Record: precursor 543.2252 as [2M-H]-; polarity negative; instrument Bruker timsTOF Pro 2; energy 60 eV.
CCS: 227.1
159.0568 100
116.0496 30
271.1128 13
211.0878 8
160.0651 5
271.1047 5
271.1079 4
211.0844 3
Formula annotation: C15H16N2O3. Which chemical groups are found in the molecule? carboxylic acid, amide, nitrile, benzene ring. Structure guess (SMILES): C(=O)(O)CC(NC(=O)c1ccc(CC#N)cc1)C1CC1.
